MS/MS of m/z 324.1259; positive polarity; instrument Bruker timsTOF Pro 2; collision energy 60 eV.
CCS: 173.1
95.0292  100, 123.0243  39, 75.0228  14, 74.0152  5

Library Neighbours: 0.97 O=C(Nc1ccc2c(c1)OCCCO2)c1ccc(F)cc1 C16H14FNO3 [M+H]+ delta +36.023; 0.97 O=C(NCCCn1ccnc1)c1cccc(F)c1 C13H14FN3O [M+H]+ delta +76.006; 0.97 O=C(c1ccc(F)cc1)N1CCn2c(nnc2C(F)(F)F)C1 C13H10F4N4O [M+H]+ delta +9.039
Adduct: [M+H]+
Candidate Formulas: C17H14FN5O (+1.2 ppm), C14H20F3NO2S (+6.0 ppm), C12H21NO9 (-9.3 ppm); 45 CHNOPSFCl formulas within 10 ppm
Formula: C17H14FN5O
Smiles: O=C(Nc1ccccc1-c1nnnn1C1CC1)c1ccc(F)cc1
